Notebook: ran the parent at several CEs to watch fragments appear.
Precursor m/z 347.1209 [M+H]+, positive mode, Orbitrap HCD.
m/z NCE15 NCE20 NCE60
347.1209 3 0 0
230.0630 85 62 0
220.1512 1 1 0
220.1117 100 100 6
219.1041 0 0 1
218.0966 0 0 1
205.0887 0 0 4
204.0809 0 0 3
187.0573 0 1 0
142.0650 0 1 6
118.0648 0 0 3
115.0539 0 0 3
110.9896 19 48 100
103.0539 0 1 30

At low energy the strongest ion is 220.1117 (C16H14N+), but at high energy 110.9896 (C5H3OS+) outgrows it.
FRAGMENTS	230.0630 C13H12NOS+; 220.1117 C16H14N+; 110.9896 C5H3OS+; 103.0539 C8H7+
FORMULA	C21H18N2OS
SMILES	O=C(NCC(c1ccccc1)c1c[nH]c2ccccc12)c1cccs1
NAME	N-[2-(1H-indol-3-yl)-2-phenylethyl]thiophene-2-carboxamide
